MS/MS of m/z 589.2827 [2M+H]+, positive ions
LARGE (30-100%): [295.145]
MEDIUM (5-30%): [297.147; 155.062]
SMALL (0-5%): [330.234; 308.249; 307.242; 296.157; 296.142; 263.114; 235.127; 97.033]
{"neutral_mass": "294.1380", "formula": "C15H19FN2O3", "fragments": "295.145 C15H20FN2O3+, 155.062 C7H8FN2O+", "smiles": "N(C)(C(=O)c1ccncc1F)C1(C(=O)OC)CCCCC1", "instrument": "Bruker timsTOF Pro 2", "collision_energy": "20/40/60 eV combined", "ccs": "249.6"}
